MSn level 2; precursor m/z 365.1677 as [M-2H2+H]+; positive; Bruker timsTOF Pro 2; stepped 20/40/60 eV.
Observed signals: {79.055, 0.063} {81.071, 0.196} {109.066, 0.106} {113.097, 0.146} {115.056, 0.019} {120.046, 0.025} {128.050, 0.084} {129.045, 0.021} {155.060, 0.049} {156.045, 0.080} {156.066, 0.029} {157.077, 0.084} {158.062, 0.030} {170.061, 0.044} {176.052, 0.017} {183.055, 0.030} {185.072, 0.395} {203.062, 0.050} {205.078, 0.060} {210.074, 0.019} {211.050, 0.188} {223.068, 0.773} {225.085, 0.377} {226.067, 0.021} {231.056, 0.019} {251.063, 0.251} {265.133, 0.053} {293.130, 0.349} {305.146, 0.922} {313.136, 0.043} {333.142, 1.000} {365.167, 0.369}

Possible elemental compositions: C20H30FO3P (+0.2 ppm), C19H26F2N2O3 (+1.6 ppm), C23H29O2P (+3.3 ppm), C14H26F6N2O2 (+5.1 ppm), C16H30F2N2O3S (-7.6 ppm); 52 CHNOPSFCl formulas within 10 ppm. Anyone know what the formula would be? C19H26F2N2O3. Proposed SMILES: COC1(C(=O)NC2CCN(c3ccccc3OC(F)F)C2)CCCCC1.
